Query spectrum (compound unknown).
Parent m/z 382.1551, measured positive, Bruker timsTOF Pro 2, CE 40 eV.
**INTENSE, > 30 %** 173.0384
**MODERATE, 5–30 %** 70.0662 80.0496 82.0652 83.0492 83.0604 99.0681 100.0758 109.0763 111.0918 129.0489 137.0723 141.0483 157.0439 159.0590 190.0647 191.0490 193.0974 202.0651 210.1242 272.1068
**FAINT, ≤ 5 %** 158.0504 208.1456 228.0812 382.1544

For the [M+H]+ case the neutral comes to 382.1551 - 1.0073 = 381.1478 Da.
Against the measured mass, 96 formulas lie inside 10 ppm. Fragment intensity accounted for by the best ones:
C13H24FN5O5S -1.0 ppm, 100%
C16H23N5O4S +2.0 ppm, 100%
C14H28N3O5PS -2.4 ppm, 100%
Equal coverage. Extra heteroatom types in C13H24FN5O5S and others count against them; C16H23N5O4S stands (+2.0 ppm, RDBE 8).
Fragment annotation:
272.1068 C11H18N3O3S+, loss of C5H6N2O
210.1242 C10H16N3O2+, loss of C6H8N2O2S
190.0647 C6H12N3O2S+, loss of C10H12N2O2
111.0918 C6H11N2+, loss of C10H13N3O4S
100.0758 C5H10NO+, loss of C11H14N4O3S
82.0652 C5H8N+, loss of C11H16N4O4S
80.0496 C5H6N+, loss of C11H18N4O4S
Cleaved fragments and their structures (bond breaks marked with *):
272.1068 *C1CCC(CNS(=O)(=O)c2c[nH]c(C(C)C)n2)O1
210.1242 *NCC1CCC(c2nc(C3CC3)no2)O1
190.0647 *NS(=O)(=O)c1c[nH]c(C(C)C)n1
111.0918 *c1c[nH]c(C(C)C)n1
Identified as CC(C)c1nc(S(=O)(=O)NCC2CCC(c3nc(C4CC4)no3)O2)c[nH]1 (molecular formula C16H23N5O4S).
